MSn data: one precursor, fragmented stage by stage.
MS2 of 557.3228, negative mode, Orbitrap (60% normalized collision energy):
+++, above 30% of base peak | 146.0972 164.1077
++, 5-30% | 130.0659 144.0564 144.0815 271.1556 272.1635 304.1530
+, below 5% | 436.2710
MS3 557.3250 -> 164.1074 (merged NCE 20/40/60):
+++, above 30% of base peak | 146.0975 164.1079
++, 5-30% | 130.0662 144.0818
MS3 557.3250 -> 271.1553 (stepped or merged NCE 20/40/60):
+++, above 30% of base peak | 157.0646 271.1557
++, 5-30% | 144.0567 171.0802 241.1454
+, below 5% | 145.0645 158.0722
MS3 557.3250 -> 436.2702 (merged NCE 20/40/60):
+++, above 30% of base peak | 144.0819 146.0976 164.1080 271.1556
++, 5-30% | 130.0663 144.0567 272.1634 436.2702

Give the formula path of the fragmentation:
C32H41N6O3- -(C22H27N5O2)-> C10H14NO-
C32H41N6O3- -(C17H22N2O2)-> C15H19N4O-
C32H41N6O3- -(C7H7NO)-> C25H34N5O2-
How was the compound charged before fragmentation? [M-H]-
Molecular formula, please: C32H42N6O3
Annotated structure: Cc1ccc(CCCO)c(NCc2ccc3nc(NCCCN4CCOCC4)n(Cc4nc(C)ccc4O)c3c2)c1
